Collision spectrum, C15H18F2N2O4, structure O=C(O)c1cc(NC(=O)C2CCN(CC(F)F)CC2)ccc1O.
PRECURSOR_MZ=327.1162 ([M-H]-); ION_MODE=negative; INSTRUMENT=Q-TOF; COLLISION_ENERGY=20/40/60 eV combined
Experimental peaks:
	327.117 : 100 "C15H17F2N2O4-"
	283.127 : 69 "C14H17F2N2O2-"
	107.038 : 26 "C6H5NO-"
	134.025 : 4 "C7H4NO2-"
Collision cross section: 178.0
